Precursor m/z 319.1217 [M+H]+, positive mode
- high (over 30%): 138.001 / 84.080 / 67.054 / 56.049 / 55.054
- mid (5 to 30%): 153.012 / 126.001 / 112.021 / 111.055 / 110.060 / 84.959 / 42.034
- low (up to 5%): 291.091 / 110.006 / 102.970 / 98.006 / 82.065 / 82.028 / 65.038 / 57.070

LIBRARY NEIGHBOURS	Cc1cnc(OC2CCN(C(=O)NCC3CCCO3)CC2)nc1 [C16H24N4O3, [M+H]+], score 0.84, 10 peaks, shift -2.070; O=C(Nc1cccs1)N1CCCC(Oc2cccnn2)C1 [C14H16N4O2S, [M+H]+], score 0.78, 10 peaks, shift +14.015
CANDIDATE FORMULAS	C15H18N4O2S (-2.0 ppm), C11H21ClF2N2O4 (-4.3 ppm), C14H23Cl2F3 (+4.8 ppm); 27 CHNOPSFCl formulas within 5 ppm
FORMULA	C15H18N4O2S
DIAGNOSTIC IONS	84.080 = tetrahydropyridinium (piperidine type)
GROUPS	urea, piperidine, thiophene
SMILES	Cc1ccc(OC2CCN(C(=O)Nc3cccs3)CC2)nn1
INSTRUMENT	Orbitrap ID-X
COLLISION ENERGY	NCE 60%
